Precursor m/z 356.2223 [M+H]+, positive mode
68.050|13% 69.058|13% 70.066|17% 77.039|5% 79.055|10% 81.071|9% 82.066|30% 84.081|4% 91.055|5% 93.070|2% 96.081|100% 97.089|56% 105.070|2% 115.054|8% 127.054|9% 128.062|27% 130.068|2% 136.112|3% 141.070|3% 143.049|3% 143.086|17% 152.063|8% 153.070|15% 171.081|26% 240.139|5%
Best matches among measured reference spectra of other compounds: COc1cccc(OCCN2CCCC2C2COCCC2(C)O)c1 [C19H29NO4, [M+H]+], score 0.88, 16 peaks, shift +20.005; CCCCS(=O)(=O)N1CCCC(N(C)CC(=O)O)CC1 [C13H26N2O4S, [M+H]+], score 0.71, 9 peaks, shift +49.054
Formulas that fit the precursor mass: C22H29NO3 (+0.8 ppm), C12H27F2N7O3 (+1.9 ppm), C17H30ClN5O (+3.2 ppm), C18H25N7O (+8.3 ppm), C18H33N3S2 (+9.7 ppm); 31 CHNOPSFCl formulas within 10 ppm
Which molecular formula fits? C22H29NO3
Give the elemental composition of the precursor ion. C22H30NO3+
Structurally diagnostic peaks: 70.066 = pyrrolinium (proline/pyrrolidine immonium)
Canonical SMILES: CC1(O)CCOCC1C1CCCN1CCOc1cccc2ccccc12
Best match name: 4-methyl-3-{1-[2-(naphthalen-1-yloxy)ethyl]pyrrolidin-2-yl}oxan-4-ol
Instrument: Bruker timsTOF Pro 2
CE: 60 eV
Collision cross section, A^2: 181.0
